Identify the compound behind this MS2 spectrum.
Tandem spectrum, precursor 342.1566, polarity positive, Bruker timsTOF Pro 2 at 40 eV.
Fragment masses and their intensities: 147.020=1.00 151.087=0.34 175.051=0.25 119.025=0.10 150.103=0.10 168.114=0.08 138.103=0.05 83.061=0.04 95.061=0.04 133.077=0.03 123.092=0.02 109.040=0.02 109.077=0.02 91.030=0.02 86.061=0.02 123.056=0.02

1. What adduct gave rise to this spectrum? [M+H]+
2. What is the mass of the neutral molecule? 341.1488
3. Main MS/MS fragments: 175.051 C9H7N2O2+; 151.087 C8H11N2O+; 147.020 C7H3N2O2+
4. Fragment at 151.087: C8H11N2O+
5. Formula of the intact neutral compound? C17H19N5O3
6. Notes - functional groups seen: amide; pyridine; pyrazole
7. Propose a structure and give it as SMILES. CCc1noc2ncc(C(=O)NC3CCOC3c3ccnn3C)cc12
